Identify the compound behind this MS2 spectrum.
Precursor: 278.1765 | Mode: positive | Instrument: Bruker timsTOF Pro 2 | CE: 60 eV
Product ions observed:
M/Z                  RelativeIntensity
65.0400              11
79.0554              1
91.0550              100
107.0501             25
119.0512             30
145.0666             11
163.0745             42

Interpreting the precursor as [M+H]+ gives M = 278.1765 - 1.0073, i.e. 277.1692 Da.
Filtering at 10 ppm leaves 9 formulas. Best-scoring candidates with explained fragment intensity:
C9H23N7OS +2.7 ppm, 6%
C14H20FN5 -3.8 ppm, 67%
C16H23NO3 +5.2 ppm, 81%
C10H24N5O2P +8.9 ppm, 25%
The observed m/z 119.0512 matches C8H7O+, which is contained in C16H23NO3 and absent from C14H20FN5.
The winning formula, C16H23NO3, shows a +5.2 ppm deviation and RDBE 6.
Interpretation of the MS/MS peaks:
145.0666 C10H9O+, loss of C6H15NO2
119.0512 C8H7O+, loss of C8H17NO2
107.0501 C7H7O+, loss of C9H17NO2
91.0550 C7H7+, loss of C9H17NO3; benzyl/tropylium
65.0400 C5H5+, loss of C11H19NO3
So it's CC(NC1CCC(O)CC1)c1ccc2c(c1)OCCO2, which fits C16H23NO3.
